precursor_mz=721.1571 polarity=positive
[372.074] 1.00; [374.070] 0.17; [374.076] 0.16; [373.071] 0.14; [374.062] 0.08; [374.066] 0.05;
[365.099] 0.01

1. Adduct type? [2M+Na]+
2. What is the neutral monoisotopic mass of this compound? 349.0829
3. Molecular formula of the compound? C16H16ClN3O4
4. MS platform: Bruker timsTOF Pro 2
5. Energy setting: 20 eV
6. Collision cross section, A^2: 258.7
